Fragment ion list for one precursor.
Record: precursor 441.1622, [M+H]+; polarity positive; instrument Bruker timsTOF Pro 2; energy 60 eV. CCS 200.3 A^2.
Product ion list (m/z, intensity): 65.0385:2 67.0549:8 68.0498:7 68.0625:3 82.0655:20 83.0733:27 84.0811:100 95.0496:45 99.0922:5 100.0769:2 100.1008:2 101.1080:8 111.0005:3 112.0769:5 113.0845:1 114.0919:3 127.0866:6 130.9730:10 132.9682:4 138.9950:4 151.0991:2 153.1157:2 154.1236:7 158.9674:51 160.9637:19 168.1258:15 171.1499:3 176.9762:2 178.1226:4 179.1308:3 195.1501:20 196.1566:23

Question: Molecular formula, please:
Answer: C21H29ClN2O4S
Question: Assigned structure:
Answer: CC(C)C(=O)N1CCC(NC(=O)C2(S(=O)(=O)c3ccc(Cl)cc3)CCCC2)CC1
